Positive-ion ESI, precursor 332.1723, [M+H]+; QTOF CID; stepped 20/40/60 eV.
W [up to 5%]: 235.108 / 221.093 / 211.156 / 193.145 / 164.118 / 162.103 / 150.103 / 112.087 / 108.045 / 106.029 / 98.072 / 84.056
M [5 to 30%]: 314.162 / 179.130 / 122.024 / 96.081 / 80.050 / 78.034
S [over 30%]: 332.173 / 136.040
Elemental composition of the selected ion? C16H22N5O3+. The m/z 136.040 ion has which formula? C7H6NO2+. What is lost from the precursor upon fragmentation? H2O (water) to 314.162. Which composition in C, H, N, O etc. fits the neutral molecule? C16H21N5O3. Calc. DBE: 9. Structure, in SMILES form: c1cnc(OC)c(C(=O)N2CCCC(O)(Cc3nncn3C)C2)c1.
